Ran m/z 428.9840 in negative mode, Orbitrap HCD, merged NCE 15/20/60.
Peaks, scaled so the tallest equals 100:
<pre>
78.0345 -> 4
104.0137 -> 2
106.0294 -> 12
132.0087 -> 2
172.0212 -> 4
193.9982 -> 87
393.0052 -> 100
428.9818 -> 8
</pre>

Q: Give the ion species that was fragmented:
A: [M+Cl]-
Q: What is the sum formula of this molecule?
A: C15H8ClF5N2O3
Q: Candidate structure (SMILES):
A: O=C(Nc1ccc2c(c1)OC(F)(F)O2)Nc1ccc(Cl)c(C(F)(F)F)c1
